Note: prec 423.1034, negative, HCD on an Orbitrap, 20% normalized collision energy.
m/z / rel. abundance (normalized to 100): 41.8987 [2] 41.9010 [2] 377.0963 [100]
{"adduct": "[M+HCOO]-", "formula": "C18H19FN2O4S", "neutral_losses": "CH2O2 (formic acid from the adduct) to 377.0963", "rdbe": "10", "smiles": "c1(F)ccc(NC(=O)c2cccc(S(=O)(=O)NC3CCOC3)c2)cc1C"}
